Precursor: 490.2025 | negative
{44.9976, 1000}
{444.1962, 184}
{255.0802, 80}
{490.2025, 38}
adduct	[M+HCOO]-
candidate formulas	C18H34F2NO7P (+0.5 ppm), C18H26F3N7O3 (-1.4 ppm), C23H31N3O4S (+1.7 ppm); 70 CHNOPSFCl formulas within 5 ppm
formula	C23H31N3O4S
groups	amide; methoxy; aniline nitrogen; sulfonamide; benzene ring; piperazine
smiles	c1(OC)ccccc1N1CCN(S(=O)(=O)CCNC(=O)CCCc2ccccc2)CC1
instrument	Orbitrap ID-X
collision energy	NCE 15
